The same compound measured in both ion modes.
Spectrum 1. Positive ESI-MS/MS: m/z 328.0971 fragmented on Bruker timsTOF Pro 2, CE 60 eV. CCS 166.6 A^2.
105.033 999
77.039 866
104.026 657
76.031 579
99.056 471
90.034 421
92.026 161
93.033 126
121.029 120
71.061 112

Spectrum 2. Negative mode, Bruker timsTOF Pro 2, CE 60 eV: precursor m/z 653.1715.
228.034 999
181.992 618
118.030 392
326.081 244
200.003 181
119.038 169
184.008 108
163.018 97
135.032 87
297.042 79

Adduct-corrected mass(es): 327.0898 from 328.0971 as [M+H]+; 327.0894 from 653.1715 as [2M-H]-.
Elemental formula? C13H17N3O5S. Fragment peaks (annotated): from the [M+H]+ precursor, 105.033 C7H5O+, 99.056 C4H7N2O+, 90.034 C6H4N+, 77.039 C6H5+, 76.031 C6H4+. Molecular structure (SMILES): CCONC(=O)c1cccc(S(=O)(=O)N2CCNC(=O)C2)c1.
